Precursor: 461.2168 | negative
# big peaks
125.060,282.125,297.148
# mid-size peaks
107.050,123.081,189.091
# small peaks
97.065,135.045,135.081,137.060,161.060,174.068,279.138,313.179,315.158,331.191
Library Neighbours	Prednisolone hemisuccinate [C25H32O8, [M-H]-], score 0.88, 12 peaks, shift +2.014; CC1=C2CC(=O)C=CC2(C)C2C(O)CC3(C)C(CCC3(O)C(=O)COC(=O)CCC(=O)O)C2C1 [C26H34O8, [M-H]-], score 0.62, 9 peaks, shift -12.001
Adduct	[M-H]-
Candidate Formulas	C20H34F4O7 (0.0 ppm), C29H34O3S (+2.6 ppm), C25H34O8 (-2.8 ppm); 91 CHNOPSFCl formulas within 5 ppm
Formula	C25H34O8
Fragments	297.148 C19H21O3-, 282.125 C18H18O3-, 125.060 C7H9O2-
Class	Steroids and steroid derivatives / Pregnane steroids
Name	hydrocortisone hemisuccinate
Smiles	OC1CC2(C)C(CCC2(O)C(=O)COC(=O)CCC(=O)O)C2CCC3=CC(=O)CCC3(C)C12
Instrument	Orbitrap ID-X
Collision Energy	60% (normalized)
